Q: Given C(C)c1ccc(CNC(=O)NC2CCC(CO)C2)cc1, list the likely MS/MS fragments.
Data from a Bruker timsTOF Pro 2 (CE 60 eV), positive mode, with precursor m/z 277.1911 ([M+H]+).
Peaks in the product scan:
strong (>30%): 91.055 [C7H7+] 104.062 [C8H8+] 81.070 [C6H9+] 119.086 [C9H11+] 79.055 [C6H7+]
medium (5-30%): 77.039 [C6H5+] 117.070 [C9H9+] 103.054 [C8H7+] 115.055 [C9H7+] 93.070 [C7H9+]
CCS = 171.2
